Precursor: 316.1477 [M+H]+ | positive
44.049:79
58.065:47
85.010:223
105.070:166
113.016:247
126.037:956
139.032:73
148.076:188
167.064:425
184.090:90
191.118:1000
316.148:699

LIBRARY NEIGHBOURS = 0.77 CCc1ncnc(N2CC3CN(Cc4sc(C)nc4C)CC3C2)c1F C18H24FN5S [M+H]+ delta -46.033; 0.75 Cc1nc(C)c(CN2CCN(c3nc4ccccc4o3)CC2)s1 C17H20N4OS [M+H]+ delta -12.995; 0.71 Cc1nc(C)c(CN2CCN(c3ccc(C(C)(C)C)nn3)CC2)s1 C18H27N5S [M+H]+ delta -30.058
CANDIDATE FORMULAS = C17H21N3OS (-0.3 ppm), C9H23ClFN7S (-1.3 ppm), C12H24F2NO4P (-2.2 ppm); 15 CHNOPSFCl formulas within 5 ppm
FORMULA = C17H21N3OS
FRAGMENTS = 191.118 C11H15N2O+, 167.064 C8H11N2S+, 148.076 C9H10NO+, 126.037 C6H8NS+, 44.049 C2H6N+
SMILES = Cc1nc(C)c(CN2CC3CC(C2)c2cccc(=O)n2C3)s1
INSTRUMENT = Orbitrap ID-X
COLLISION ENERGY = merged NCE 20/30/45/60
